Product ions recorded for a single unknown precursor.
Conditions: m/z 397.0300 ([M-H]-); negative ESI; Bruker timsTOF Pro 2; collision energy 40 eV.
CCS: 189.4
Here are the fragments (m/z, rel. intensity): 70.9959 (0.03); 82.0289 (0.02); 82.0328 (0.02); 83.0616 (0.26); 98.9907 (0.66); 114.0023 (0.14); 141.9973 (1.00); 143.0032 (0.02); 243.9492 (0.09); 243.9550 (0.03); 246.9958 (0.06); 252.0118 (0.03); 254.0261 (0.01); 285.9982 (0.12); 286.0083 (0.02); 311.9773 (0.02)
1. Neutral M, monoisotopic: 398.0371
2. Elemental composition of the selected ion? C16H15Cl2N4O2S-
3. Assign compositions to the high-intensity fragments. 285.9982 C11H10Cl2N3S-; 243.9492 C8H4Cl2N3S-; 141.9973 C5H4NO2S-; 114.0023 C4H4NOS-; 98.9907 C4H3OS-
4. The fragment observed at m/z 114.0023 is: C4H4NOS-
5. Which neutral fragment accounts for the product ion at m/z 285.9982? C5H5NO2
6. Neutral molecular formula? C16H16Cl2N4O2S
7. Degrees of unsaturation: 10
8. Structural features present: imide, thioether, benzene ring, aryl chloride
9. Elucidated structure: CC(C)n1c(SC2CCC(=O)NC2=O)nnc1-c1ccc(Cl)cc1Cl
